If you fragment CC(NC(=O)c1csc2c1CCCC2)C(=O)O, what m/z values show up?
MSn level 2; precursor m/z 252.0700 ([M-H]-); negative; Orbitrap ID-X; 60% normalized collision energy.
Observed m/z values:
Ion m/z	41.998	82.996	109.011	111.027	137.042
intensity	0.06	0.11	0.18	0.05	1.00
